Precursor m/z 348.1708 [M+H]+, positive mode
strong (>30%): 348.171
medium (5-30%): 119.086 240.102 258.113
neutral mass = 347.1634
formula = C21H21N3O2
rdbe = 13
groups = amide; benzene ring; pyridine
smiles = c1(=O)c(C(=O)Nc2cccc(C)n2)cccn1Cc1cc(C)ccc1C
instrument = Orbitrap ID-X
collision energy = 20% (normalized)
